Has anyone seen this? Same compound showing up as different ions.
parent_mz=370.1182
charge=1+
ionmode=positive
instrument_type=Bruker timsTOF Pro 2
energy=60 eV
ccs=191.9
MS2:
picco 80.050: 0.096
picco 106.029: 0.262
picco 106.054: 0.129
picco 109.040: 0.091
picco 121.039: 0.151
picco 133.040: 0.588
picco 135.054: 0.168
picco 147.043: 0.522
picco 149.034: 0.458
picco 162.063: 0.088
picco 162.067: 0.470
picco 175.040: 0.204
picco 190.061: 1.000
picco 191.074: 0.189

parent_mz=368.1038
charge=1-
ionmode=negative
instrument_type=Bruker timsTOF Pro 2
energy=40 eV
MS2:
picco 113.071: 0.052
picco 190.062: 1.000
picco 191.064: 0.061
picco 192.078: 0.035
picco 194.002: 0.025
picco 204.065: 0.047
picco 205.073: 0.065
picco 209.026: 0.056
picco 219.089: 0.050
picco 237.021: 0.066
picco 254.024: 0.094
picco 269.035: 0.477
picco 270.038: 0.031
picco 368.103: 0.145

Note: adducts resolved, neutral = 369.1109 from 370.1182 as [M+H]+; 369.1111 from 368.1038 as [M-H]-.
Neutral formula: C14H19N5O5S
Fragment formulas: from the [M-H]- precursor, 269.035 C9H9N4O4S-; 254.024 C9H8N3O4S-; 192.078 C9H10N3O2-; 190.062 C9H8N3O2-; 113.071 C5H9N2O-
Translate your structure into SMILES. C(=O)(CNS(=O)(=O)c1cnc2c(c1)c(=O)n(C)c(=O)n2C)NC(C)C
